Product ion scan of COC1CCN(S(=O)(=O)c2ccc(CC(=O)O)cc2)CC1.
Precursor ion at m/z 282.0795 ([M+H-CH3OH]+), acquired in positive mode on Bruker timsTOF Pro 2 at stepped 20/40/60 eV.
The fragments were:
68.0494/39,
77.0389/536,
79.0547/516,
82.0650/111,
89.0389/465,
107.0492/122,
135.0447/658,
199.0071/1000,
201.0031/68,
228.0332/594,
282.0812/228
CCS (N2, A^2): 160.5
